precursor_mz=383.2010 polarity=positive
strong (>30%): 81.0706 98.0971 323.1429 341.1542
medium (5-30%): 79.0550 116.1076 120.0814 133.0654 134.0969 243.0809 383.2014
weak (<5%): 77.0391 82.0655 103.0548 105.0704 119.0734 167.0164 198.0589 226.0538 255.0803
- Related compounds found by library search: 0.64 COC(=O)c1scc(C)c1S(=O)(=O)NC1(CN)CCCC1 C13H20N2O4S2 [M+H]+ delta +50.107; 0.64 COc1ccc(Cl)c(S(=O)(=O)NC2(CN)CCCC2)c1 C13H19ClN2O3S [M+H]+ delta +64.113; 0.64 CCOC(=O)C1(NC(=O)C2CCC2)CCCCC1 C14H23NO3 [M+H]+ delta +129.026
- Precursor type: [M+H]+
- Formula: C19H30N2O4S
- The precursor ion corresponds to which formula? C19H31N2O4S+
- What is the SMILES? CNS(=O)(=O)c1ccc(CCC(=O)NC2CC(OC(C)C)C2(C)C)cc1
- MS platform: Bruker timsTOF Pro 2
- CE: stepped 20/40/60 eV
- Collision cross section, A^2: 189.2
